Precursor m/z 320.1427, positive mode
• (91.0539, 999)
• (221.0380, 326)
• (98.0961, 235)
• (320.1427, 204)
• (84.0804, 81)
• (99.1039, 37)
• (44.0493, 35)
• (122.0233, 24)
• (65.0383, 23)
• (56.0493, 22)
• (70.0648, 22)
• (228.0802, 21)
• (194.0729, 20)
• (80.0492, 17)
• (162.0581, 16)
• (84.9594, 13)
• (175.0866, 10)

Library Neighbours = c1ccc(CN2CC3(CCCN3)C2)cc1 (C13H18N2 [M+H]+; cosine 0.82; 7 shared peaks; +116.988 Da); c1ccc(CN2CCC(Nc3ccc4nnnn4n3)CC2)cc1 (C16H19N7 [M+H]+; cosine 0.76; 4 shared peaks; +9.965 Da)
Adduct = [M+H]+
Candidate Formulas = C16H21N3O2S (-0.1 ppm), C13H22FN3O3S (-3.7 ppm), C11H21F4N3OS (+4.0 ppm), C18H22ClNO2 (+4.8 ppm), C9H18FN9OS (+4.8 ppm); 22 CHNOPSFCl formulas within 5 ppm
Formula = C16H21N3O2S
Precursor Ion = C16H22N3O2S+
Fragments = 221.0380 C10H9N2O2S+; 99.1039 C6H13N+; 98.0961 C6H12N+; 91.0539 C7H7+; 84.0804 C5H10N+; 44.0493 C2H6N+
Groups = sulfonamide; benzene ring; piperidine; pyrazole
Name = 1-[(1-benzyl-1H-pyrazol-4-yl)sulfonyl]-3-methylpiperidine
Smiles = C1C(C)CCCN1S(=O)(=O)c1cnn(Cc2ccccc2)c1
Instrument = Orbitrap ID-X
Collision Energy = NCE 20/30/60 merged
